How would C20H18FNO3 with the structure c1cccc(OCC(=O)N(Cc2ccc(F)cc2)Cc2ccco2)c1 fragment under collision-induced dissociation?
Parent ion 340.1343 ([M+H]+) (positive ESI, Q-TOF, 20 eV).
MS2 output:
(81.0338) 1.00 / (109.0451) 0.26 / (138.0715) 0.04 / (244.1135) 0.06 / (272.1084) 0.10 / (340.1339) 0.10
